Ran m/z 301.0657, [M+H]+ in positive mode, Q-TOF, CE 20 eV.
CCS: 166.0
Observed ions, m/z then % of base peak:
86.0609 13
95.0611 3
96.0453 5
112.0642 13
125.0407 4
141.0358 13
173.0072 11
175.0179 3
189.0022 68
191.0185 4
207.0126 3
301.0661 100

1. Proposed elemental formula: C12H13FN2O4S
2. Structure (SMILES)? Cc1c(C)noc1NS(=O)(=O)c1ccc(OC)cc1F
